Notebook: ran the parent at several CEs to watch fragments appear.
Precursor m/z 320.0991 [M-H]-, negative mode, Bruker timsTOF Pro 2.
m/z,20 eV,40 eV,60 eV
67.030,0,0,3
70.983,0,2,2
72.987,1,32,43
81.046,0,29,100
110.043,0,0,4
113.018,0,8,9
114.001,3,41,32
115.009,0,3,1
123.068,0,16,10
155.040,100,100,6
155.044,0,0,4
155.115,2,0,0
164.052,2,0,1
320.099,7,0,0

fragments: 155.040 C5H7N4S-; 123.068 C5H7N4-
formula: C14H16FN5OS
smiles: C1(n2c(N)nnc2SCCC(=O)Nc2cccc(F)c2)CC1
name: 3-[(5-amino-4-cyclopropyl-4H-1,2,4-triazol-3-yl)sulfanyl]-N-(3-fluorophenyl)propanamide
